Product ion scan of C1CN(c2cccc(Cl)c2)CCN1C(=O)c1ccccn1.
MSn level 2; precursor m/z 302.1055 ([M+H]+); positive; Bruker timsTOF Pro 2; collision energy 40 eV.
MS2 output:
{"peaks": [[78.0345,100],[96.0451,2],[105.0452,32],[106.0293,31],[118.0656,6],[119.0733,8],[145.0765,11],[149.0713,34],[154.0423,10],[175.0871,13],[259.0636,14],[284.0951,5]]}
